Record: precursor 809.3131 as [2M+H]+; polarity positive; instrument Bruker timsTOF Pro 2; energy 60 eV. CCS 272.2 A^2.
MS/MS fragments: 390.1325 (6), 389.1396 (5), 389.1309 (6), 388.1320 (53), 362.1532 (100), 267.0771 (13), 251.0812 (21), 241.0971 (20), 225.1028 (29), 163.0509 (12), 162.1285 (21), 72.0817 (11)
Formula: C19H24N4O4S
Fragments: 362.1532 C18H24N3O3S+; 225.1028 C14H13N2O+; 72.0817 C4H10N+
Smiles: CCN(CC)S(=O)(=O)c1ccc(CNC(=O)c2cccc(NC(N)=O)c2)cc1
